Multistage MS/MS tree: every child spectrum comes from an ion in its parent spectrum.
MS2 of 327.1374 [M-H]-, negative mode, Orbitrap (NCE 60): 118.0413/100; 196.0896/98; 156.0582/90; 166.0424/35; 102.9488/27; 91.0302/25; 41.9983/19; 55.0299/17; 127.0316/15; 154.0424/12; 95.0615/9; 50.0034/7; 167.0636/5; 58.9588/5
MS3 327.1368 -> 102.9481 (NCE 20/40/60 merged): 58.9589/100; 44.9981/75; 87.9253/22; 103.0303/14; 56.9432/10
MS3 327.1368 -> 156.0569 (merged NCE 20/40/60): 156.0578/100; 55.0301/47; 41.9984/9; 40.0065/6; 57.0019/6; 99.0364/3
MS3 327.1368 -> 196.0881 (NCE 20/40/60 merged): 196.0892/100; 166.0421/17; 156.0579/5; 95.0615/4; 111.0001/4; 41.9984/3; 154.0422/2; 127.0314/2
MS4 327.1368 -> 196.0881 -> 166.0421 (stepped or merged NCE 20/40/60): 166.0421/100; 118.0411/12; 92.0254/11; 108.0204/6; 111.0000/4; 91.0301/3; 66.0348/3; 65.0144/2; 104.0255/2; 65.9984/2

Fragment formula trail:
C16H16FN6O- -(C7H10FN3O)-> C9H6N3-
Formula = C16H17FN6O
Smiles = Cc1nc(N(C)CC2CN(c3ccc(C#N)cn3)C2)[nH]c(=O)c1F
